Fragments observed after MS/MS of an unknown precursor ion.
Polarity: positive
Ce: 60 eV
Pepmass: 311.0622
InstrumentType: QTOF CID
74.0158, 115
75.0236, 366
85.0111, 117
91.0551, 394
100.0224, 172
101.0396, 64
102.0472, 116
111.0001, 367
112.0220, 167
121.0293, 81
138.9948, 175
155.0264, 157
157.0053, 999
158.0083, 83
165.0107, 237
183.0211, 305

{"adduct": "[M+H]+", "neutral_mass": "310.0543", "precursor_ion": "C14H16ClN2O2S+", "formula": "C14H15ClN2O2S", "smiles": "Cc1ncsc1CNCc1cc(Cl)c2c(c1)OCCO2"}
